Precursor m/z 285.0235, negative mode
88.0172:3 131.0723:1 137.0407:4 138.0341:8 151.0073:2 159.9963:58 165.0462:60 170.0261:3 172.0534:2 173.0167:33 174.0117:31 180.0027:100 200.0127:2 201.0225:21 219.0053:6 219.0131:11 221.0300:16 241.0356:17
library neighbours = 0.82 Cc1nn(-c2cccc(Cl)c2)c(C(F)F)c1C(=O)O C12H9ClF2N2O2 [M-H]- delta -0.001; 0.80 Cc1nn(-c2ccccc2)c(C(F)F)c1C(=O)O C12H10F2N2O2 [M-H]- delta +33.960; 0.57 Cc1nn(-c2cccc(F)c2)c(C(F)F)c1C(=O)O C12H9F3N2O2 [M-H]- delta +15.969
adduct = [M-H]-
neutral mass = 286.0321
formula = C12H9ClF2N2O2
smiles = Cc1nn(-c2ccccc2Cl)c(C(F)F)c1C(=O)O
instrument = Bruker timsTOF Pro 2
collision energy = 40 eV
ccs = 160.7
